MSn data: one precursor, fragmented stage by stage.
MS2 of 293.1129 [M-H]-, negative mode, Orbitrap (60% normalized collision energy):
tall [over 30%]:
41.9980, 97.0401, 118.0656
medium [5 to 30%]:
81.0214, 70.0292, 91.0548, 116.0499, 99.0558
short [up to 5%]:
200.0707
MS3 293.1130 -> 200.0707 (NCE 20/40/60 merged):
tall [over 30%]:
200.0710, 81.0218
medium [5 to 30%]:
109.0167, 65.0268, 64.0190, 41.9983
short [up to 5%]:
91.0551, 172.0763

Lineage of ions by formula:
C14H17N2O5- -(C2H7NO3)-> C12H10NO2-
Q: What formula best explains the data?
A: C14H18N2O5
Q: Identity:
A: aspartame
Q: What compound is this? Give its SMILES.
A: c1cccc(CC(NC(=O)C(N)CC(=O)O)C(=O)OC)c1
